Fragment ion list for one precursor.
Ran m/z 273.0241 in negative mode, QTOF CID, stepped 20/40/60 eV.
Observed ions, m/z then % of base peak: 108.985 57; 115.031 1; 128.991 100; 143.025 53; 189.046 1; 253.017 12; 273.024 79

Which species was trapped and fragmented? [M-H]-
What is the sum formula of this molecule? C14H8ClFN2O
What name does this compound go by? 4-chloro-N-(3-cyanophenyl)-2-fluorobenzamide
What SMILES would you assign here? N#Cc1cccc(NC(=O)c2ccc(Cl)cc2F)c1
